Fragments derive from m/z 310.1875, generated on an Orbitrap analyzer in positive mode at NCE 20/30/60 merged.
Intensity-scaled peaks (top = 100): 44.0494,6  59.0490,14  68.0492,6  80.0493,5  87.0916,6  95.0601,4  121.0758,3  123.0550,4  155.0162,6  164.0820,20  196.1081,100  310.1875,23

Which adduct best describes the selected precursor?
[M+H]+
Neutral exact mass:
309.1801
Assign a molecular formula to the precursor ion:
C14H24N5O3+
Which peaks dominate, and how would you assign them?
196.1081 C9H14N3O2+, 164.0820 C8H10N3O+, 87.0916 C4H11N2+, 68.0492 C4H6N+, 59.0490 C3H7O+
Give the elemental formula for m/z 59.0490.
C3H7O+
Provide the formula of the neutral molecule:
C14H23N5O3
double_bond_equivalents:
6
Which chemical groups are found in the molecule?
lactam, methoxy, urea, piperazine, pyrazole
Output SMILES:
Cc1c(NC(=O)N2CCNC(=O)C2C)c(C)nn1CCOC
Identity:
N-[1-(2-methoxyethyl)-3,5-dimethyl-1H-pyrazol-4-yl]-2-methyl-3-oxopiperazine-1-carboxamide
